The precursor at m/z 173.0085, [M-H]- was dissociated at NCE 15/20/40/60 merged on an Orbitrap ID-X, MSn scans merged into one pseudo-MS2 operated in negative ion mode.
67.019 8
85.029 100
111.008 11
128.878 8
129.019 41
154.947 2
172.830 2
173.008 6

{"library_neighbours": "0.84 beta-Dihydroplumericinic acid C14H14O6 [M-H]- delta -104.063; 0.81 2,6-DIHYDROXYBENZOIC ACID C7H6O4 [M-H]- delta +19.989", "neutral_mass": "174.0164", "formula": "C6H6O6", "fragments": "129.019 C5H5O4-, 111.008 C5H3O3-, 85.029 C4H5O2-", "class": "Tricarboxylic acids and derivatives", "smiles": "O=C(O)C=C(CC(=O)O)C(=O)O", "reported_from": "Oryza sativa, Homo sapiens, Aconitum japonicum and 1 more"}
